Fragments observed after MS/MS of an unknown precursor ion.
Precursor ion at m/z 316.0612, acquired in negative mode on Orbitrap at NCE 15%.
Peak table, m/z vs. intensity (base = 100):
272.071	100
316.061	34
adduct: [M-H]-
formula: C19H11NO4
smiles: c1cccc2cc(C(=O)O)c(N3C(=O)c4ccccc4C3=O)cc12
